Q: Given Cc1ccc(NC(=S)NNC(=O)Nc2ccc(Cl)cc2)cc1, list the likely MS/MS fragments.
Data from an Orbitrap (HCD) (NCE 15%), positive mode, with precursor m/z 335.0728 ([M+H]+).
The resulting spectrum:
108.081	86	C7H10N+
128.026	80	C6H7ClN+
150.037	22	C8H8NS+
165.048	22	C8H9N2S+
182.075	288	C8H12N3S+
186.043	486	C7H9ClN3O+
208.054	999	C9H10N3OS+
228.000	87	C8H7ClN3OS+
